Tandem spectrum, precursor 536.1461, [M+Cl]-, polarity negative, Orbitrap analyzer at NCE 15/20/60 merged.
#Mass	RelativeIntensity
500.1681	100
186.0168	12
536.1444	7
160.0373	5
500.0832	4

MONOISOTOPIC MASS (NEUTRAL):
501.1776
Identify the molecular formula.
C28H22F3N5O
Interpreted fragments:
500.1681 C28H21F3N5O-; 186.0168 C8H3F3NO-; 160.0373 C7H5F3N-
Which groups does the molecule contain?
amide; benzene ring; pyrazole; trifluoromethyl
Suggested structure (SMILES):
Cc1ccc(C(=O)Nc2cccc(C(F)(F)F)c2)cc1-c1ccc2c(-c3cnn(C4CC4)c3)n[nH]c2c1
What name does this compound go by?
FGFR1/DDR2 inhibitor 1
